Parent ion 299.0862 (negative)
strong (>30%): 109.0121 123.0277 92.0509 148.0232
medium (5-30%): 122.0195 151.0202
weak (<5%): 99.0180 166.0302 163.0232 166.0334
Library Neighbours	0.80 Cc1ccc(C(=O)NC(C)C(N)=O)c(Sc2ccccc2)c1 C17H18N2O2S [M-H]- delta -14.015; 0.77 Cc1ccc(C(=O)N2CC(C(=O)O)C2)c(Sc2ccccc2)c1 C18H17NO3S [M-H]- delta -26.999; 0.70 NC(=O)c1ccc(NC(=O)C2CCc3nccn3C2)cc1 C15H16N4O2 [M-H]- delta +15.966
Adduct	[M-H]-
Formula	C16H16N2O2S
Name	2-{[4-methyl-2-(phenylsulfanyl)phenyl]formamido}acetamide
Smiles	Cc1ccc(C(=O)NCC(N)=O)c(Sc2ccccc2)c1
Instrument	Bruker timsTOF Pro 2
Collision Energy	60 eV
Ccs	167.1
